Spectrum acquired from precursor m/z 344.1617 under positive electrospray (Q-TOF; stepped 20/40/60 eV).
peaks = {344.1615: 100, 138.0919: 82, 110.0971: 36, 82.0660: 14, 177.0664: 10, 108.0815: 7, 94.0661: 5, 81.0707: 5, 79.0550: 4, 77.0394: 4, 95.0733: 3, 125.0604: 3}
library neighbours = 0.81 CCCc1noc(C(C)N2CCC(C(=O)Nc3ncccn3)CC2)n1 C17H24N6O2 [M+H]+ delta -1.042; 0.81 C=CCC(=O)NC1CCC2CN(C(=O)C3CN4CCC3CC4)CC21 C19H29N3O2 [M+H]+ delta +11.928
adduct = [M+H]+
formula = C18H21N3O4
precursor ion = C18H22N3O4+
fragments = 177.0664 C9H9N2O2+; 138.0919 C8H12NO+; 110.0971 C7H12N+; 108.0815 C7H10N+; 94.0661 C6H8N+; 82.0660 C5H8N+; 81.0707 C6H9+; 79.0550 C6H7+
smiles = c1(OC)cc(-c2noc(C3CN4CC5CC4(CO3)C5)n2)ccc1OC
name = 4-[3-(3,4-dimethoxyphenyl)-1,2,4-oxadiazol-5-yl]-3-oxa-6-azatricyclo[6.1.1.0,1,6]decane
